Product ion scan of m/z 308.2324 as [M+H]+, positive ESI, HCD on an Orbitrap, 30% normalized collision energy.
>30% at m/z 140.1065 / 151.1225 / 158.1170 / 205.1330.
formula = C17H29N3O2
fragments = 205.1330 C12H17N2O+; 151.1225 C9H15N2+; 140.1065 C8H14NO+
smiles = C=C(C)Cc1c(C)nn(CCC(=O)NC(CO)C(C)C)c1C
